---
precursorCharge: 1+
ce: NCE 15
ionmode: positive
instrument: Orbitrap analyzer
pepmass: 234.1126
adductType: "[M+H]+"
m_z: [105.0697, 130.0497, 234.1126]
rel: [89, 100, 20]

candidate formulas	C13H15NO3 (+0.6 ppm), C11H17F2NS (+1.5 ppm), C6H15N7OS (-2.4 ppm), C10H16FNO4 (-4.3 ppm), C7H16N5O2P (+5.0 ppm); 6 CHNOPSFCl formulas within 5 ppm
formula	C13H15NO3
fragments	130.0497 C5H8NO3+; 105.0697 C8H9+
smiles	CC(c1ccccc1)N1CC(C(=O)O)CC1=O
